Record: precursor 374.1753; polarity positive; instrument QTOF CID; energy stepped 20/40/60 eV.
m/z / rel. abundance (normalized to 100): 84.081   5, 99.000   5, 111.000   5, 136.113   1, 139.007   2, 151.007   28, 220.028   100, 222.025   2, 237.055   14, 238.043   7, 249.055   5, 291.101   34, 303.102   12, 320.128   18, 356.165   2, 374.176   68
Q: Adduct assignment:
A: [M+H]+
Q: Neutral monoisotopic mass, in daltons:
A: 373.1669
Q: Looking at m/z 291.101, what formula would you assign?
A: C14H16ClN4O+
Q: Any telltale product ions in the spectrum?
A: 84.081 = tetrahydropyridinium (piperidine type)
Q: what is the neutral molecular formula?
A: C19H24ClN5O
Q: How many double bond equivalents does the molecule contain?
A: 10
Q: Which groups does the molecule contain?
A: amide; secondary amine; benzene ring; piperidine; aryl chloride
Q: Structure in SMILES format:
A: c1(C(=O)N2CCC(NCC3CC3)CC2)nc(C)n(-c2ccc(Cl)cc2)n1
Q: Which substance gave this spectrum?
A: 1-[1-(4-chlorophenyl)-5-methyl-1H-1,2,4-triazole-3-carbonyl]-N-(cyclopropylmethyl)piperidin-4-amine
